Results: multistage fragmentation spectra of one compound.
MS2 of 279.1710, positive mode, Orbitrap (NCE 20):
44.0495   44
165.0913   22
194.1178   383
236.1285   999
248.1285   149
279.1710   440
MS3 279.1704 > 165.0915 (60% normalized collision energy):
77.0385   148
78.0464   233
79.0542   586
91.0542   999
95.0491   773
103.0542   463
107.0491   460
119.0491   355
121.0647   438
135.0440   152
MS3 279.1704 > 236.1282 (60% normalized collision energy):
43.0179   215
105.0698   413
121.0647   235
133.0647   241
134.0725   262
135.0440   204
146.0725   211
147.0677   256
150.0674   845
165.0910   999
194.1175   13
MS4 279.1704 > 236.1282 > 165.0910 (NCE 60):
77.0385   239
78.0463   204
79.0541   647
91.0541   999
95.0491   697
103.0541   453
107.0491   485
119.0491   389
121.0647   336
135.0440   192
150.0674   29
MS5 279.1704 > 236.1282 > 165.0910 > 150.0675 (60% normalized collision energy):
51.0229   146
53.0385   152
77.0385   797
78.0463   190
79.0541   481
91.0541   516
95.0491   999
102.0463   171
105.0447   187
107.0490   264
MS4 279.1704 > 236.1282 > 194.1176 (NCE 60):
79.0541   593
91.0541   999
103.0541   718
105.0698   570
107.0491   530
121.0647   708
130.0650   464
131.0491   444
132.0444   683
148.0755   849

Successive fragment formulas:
C15H23N2O3+ -(C5H10N2O)-> C10H13O2+
C15H23N2O3+ -(C2H5N)-> C13H18NO3+ -(C3H5NO)-> C10H13O2+ -(CH3)-> C9H10O2+
C15H23N2O3+ -(C2H5N)-> C13H18NO3+ -(C2H2O)-> C11H16NO2+
Q: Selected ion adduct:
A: [M+H]+
Q: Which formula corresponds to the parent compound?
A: C15H22N2O3
Q: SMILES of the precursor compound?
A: CNCCC(=O)N1CCc2cc(OC)c(OC)cc2C1
